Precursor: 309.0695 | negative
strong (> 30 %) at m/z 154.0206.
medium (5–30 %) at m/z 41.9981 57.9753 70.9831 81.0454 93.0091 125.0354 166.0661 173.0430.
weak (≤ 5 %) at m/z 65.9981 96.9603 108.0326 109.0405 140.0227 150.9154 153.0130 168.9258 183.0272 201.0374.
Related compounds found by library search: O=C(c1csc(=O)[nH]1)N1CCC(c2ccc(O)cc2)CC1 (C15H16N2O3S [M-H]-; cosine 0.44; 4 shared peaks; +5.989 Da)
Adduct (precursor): [M-H]-
Deduce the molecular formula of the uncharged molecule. C17H14N2O2S
Which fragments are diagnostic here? 41.9981 = cyanate
Chemotaxonomic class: Benzenoids > Naphthalenes
Give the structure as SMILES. Cc1cc(=O)nc(SCC(=O)c2cccc3ccccc23)[nH]1
Which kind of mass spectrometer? Orbitrap ID-X
Energy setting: 60% (normalized)
